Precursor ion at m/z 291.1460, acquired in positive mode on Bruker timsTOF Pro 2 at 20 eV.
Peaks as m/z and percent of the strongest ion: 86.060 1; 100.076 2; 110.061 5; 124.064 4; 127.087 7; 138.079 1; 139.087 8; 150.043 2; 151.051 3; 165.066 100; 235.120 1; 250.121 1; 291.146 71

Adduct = [M+H]+
Formula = C14H18N4O3
Smiles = Cc1noc(CC)c1NC(=O)Nc1cc(C)cnc1OC
